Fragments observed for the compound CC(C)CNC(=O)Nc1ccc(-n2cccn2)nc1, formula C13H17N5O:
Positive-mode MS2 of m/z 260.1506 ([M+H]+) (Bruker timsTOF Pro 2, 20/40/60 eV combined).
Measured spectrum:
{76.018, 0.04} = C5H2N+
{91.029, 0.08} = C5H3N2+
{93.045, 0.05} = C5H5N2+
{104.049, 0.03}
{116.050, 0.04}
{117.058, 0.19}
{119.024, 0.17} = C6H3N2O+
{131.060, 0.04}
{133.040, 0.06} = C7H5N2O+
{134.072, 0.04} = C7H8N3+
{158.048, 0.07}
{159.055, 0.04} = C9H7N2O+
{160.051, 0.05}
{161.083, 0.07} = C8H9N4+
{187.062, 1.00} = C9H7N4O+
{260.151, 0.22} = C13H18N5O+
